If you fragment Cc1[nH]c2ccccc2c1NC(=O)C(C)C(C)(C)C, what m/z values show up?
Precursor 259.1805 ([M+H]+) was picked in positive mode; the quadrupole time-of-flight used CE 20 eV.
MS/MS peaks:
strong (>30%): 85.1014 [C6H13+] 130.0656 [C9H8N+] 147.0921 [C9H11N2+]
medium (5-30%): 259.1810 [C16H23N2O+]
weak (<5%): 113.0964 [C7H13O+]
CCS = 163.0
